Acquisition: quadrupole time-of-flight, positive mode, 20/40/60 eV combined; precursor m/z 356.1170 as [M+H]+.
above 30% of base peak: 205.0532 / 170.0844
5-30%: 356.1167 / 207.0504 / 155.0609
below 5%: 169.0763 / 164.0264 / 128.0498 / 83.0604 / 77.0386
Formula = C19H18ClN3O2
Smiles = Cn1ccnc1C(NC(=O)COc1ccccc1)c1ccc(Cl)cc1
